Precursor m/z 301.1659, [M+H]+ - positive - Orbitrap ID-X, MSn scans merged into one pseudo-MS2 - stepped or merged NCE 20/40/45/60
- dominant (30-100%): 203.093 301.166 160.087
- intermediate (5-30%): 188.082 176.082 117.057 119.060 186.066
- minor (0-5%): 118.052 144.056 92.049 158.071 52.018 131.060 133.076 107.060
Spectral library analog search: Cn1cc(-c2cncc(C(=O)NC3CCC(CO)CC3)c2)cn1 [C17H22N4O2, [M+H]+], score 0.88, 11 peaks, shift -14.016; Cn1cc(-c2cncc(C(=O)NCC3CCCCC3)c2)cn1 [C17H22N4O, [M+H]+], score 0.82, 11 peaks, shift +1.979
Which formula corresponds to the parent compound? C16H20N4O2
Which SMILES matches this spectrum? N(C(=O)c1cncc(-c2cnn(C)c2)c1)C1CCC(O)CC1
